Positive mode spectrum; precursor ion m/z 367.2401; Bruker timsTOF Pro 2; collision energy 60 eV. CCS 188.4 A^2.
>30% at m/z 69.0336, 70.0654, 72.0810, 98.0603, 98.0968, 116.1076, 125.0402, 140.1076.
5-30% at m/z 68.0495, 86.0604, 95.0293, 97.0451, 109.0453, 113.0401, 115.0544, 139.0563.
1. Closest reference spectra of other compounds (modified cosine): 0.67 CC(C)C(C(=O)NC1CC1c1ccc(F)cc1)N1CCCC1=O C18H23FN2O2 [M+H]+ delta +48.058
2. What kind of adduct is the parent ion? [M+H]+
3. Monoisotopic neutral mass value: 366.2319
4. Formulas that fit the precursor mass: C19H36ClFO3 (-2.4 ppm), C20H31FN2O3 (+2.6 ppm), C20H31F5 (-4.8 ppm), C15H32ClFN6O (+4.9 ppm), C18H31ClN6 (+8.1 ppm); 32 CHNOPSFCl formulas within 10 ppm
5. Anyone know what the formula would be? C20H31FN2O3
6. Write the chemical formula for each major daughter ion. 140.1076 C8H14NO+; 98.0968 C6H12N+; 98.0603 C5H8NO+; 72.0810 C4H10N+; 70.0654 C4H8N+
7. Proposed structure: CC1CN(C(C)(C)CNC(=O)CCCOc2ccccc2F)CC(C)O1
